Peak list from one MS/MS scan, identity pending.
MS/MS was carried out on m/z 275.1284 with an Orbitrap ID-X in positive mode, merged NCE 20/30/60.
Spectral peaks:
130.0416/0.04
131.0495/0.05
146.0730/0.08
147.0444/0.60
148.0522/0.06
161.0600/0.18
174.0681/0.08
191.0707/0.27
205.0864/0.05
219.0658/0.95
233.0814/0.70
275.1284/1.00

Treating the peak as [M+H]+ leaves a neutral of 275.1284 - 1.0073 = 274.1211 Da.
Mass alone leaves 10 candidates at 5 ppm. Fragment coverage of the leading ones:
C7H20FN4O4P +1.8 ppm, 92%
C16H18O4 +2.2 ppm, 100%
C14H20F2OS +3.0 ppm, 67%
Note: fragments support C16H18O4 best. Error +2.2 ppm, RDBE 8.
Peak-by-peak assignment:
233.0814 C13H13O4+, loss of C3H6
205.0864 C12H13O3+, loss of C4H6O
161.0600 C10H9O2+, loss of C6H10O2
148.0522 C9H8O2+, loss of C7H11O2
147.0444 C9H7O2+, loss of C7H12O2
131.0495 C9H7O+, loss of C7H12O3
130.0416 C9H6O+, loss of C7H13O3
NPClassifier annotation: Shikimates and Phenylpropanoids; Coumarins; Simple coumarins
Where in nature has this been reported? Ruta chalepensis, Helietta apiculata
The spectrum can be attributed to Rutacultin, C16H18O4, C=CC(C)(C)c1cc2cc(OC)c(OC)cc2oc1=O.
